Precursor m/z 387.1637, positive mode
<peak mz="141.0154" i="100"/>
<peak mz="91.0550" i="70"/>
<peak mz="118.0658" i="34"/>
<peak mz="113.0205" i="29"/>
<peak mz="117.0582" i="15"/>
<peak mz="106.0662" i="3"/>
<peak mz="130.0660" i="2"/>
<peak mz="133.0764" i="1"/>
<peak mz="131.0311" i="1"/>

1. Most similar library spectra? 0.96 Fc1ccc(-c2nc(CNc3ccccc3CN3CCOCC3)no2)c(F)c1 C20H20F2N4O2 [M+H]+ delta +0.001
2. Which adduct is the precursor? [M+H]+
3. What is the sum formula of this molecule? C20H20F2N4O2
4. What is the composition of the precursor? C20H21F2N4O2+
5. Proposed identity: N-{[2-({[5-(2,4-difluorophenyl)-1,2,4-oxadiazol-3-yl]methyl}amino)phenyl]methyl}-N-ethylacetamide
6. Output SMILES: CCN(Cc1ccccc1NCc1noc(-c2ccc(F)cc2F)n1)C(C)=O
7. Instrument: Bruker timsTOF Pro 2
8. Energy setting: 60 eV
9. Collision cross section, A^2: 192.3
